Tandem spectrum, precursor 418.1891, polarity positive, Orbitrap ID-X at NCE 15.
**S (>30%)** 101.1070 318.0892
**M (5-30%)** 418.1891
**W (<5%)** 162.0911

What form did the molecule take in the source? [M+H]+
Formulas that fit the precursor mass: C22H28ClN3O3 (-0.2 ppm), C13H30ClFN7O3P (-0.5 ppm), C19H28FNO8 (+4.6 ppm); 55 CHNOPSFCl formulas within 5 ppm
Formula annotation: C22H28ClN3O3
Precursor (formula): C22H29ClN3O3+
Major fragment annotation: 318.0892 C17H17ClNO3+; 101.1070 C5H13N2+
What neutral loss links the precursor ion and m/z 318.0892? C5H12N2
Structure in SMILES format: COc1ccc(C(CNC(=O)COc2ccc(Cl)cc2)N2CCN(C)CC2)cc1
